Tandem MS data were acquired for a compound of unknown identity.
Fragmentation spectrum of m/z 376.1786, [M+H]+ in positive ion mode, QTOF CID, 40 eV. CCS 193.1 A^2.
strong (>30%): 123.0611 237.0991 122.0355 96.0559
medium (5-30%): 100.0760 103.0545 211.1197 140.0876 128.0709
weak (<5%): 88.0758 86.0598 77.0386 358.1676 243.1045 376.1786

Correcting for [M+H]+, the parent compound comes out at 376.1786 - 1.0073 = 375.1713 Da.
10 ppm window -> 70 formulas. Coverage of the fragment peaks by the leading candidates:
C15H23F2N5O4 -1.3 ppm, 100%
C18H22FN5O3 +1.7 ppm, 100%
C16H27FN3O4P -2.7 ppm, 100%
C17H26FNO7 +5.3 ppm, 100%
C18H22FN5O3 and C15H23F2N5O4 explain the fragments about equally well. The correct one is C18H22FN5O3 (+1.7 ppm, RDBE 10).
Explaining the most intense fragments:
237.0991 C10H13N4O3+, loss of C8H10FN
140.0876 C8H11FN+, loss of C10H12N4O3
128.0709 C6H10NO2+, loss of C12H13FN4O
123.0611 C8H8F+, loss of C10H15N5O3
103.0545 C8H7+, loss of C10H16FN5O3
100.0760 C5H10NO+, loss of C13H13FN4O2; methylene-morpholinium
96.0559 C4H6N3+, loss of C14H17FN2O3
Fragment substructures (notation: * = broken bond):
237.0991 *C(=O)Nc1ccn(CC(=O)N2CCOCC2)n1
140.0876 *NCCc1cccc(F)c1
128.0709 *CC(=O)N1CCOCC1
123.0611 *CCc1cccc(F)c1
The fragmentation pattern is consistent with O=C(NCCc1cccc(F)c1)Nc1ccn(CC(=O)N2CCOCC2)n1, formula C18H22FN5O3.
